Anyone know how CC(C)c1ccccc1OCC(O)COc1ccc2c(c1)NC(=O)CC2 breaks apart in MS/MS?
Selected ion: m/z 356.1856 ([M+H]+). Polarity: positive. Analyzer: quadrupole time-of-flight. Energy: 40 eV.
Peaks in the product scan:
**5 to 30%** 107.0497, 121.0655, 122.0615, 148.0763, 160.0768, 163.0634, 190.0875, 204.1030
**over 30%** 105.0708, 133.0654, 146.0610, 164.0715, 174.0921, 176.0714, 202.0868
Collision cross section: 180.2
